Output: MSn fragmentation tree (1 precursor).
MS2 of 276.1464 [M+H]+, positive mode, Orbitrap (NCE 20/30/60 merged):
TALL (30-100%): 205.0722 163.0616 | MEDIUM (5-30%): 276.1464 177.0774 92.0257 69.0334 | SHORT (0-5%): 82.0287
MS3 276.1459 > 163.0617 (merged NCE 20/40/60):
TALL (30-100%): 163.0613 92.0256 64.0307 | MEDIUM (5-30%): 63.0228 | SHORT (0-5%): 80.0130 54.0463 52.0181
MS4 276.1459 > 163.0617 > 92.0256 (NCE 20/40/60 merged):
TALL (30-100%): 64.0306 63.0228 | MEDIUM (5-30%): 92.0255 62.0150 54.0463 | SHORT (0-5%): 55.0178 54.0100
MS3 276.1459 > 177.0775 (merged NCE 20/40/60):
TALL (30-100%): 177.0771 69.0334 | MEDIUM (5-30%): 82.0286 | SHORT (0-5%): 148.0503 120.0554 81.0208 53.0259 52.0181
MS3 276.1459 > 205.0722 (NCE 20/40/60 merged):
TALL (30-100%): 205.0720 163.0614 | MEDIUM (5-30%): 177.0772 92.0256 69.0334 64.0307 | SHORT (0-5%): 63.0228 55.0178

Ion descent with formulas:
C13H18N5O2+ -(C6H11NO)-> C7H7N4O+ -(CH3N4)-> C6H4O+
C13H18N5O2+ -(C5H9NO)-> C8H9N4O+
C13H18N5O2+ -(C4H9N)-> C9H9N4O2+
Molecular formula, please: C13H17N5O2. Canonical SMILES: COc1ccc2nnc(CCC(=O)N3CCCC3)n2n1.
